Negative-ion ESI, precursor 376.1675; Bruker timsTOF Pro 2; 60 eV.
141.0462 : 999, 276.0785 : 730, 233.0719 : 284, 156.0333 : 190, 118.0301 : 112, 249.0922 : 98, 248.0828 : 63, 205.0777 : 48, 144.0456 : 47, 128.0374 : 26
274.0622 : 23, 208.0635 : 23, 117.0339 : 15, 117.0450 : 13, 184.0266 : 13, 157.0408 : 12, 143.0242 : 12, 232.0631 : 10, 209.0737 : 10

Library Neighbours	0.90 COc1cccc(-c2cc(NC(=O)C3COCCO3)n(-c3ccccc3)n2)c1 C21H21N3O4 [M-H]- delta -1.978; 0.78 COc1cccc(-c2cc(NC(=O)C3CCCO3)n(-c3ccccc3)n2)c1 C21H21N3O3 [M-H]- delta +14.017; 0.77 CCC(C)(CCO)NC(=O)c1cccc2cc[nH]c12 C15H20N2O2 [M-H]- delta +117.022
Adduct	[M-H]-
Candidate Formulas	C11H28FN5O6S (+0.9 ppm), C22H23N3O3 (+2.2 ppm), C20H25F2N3S (+2.8 ppm), C11H29ClFN7O2S (-7.5 ppm), C14H30F2NO6P (-8.2 ppm); 73 CHNOPSFCl formulas within 10 ppm
Formula	C22H23N3O3
Fragments	276.0785 C16H10N3O2-, 248.0828 C15H10N3O-, 233.0719 C15H9N2O-, 205.0777 C14H9N2-, 141.0462 C9H5N2-
Smiles	COc1cccc(-c2cc(NC(=O)C3CCOCC3)n(-c3ccccc3)n2)c1
